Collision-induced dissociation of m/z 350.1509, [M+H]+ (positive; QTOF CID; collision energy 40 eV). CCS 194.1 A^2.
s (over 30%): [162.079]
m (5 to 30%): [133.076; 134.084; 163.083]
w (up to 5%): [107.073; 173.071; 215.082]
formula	C20H19N3O3
smiles	Cc1ccc(N2C(=O)CC(Nc3ccc4c(c3)CCC(=O)N4)C2=O)cc1
